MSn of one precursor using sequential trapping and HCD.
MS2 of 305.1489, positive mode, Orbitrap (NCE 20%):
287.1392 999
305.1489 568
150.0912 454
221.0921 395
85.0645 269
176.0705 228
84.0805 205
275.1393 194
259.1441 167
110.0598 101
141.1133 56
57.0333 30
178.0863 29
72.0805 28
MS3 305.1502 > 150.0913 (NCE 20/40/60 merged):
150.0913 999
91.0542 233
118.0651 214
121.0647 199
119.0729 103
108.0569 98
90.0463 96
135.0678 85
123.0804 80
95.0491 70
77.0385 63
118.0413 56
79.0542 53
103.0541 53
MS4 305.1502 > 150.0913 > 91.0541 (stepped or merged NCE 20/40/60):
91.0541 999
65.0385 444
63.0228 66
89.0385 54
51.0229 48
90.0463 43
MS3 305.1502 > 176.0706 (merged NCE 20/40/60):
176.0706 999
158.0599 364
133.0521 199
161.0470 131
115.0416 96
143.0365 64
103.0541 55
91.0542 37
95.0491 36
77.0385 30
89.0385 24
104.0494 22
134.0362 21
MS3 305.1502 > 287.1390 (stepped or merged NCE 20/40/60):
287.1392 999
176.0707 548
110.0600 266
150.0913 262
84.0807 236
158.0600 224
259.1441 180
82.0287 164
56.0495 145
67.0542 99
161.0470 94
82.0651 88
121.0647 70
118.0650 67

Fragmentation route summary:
C16H21N2O4+ -(C7H9NO3)-> C9H12NO+ -(C2H5NO)-> C7H7+
C16H21N2O4+ -(C6H11NO2)-> C10H10NO2+
C16H21N2O4+ -(H2O)-> C16H19N2O3+
Q: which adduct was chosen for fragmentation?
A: [M+H]+
Q: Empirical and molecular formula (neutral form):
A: C16H20N2O4
Q: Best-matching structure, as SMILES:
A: COc1cccc(CC2NC(=O)N(C3CCOC3C)C2=O)c1
